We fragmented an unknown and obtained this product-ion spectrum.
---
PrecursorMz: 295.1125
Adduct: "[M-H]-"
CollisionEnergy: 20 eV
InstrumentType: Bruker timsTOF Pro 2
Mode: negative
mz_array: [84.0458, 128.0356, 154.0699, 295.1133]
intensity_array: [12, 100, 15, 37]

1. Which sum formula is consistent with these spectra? C14H20N2O3S
2. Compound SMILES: CC(C)(C)c1csc(CCNC(=O)C2CC2C(=O)O)n1
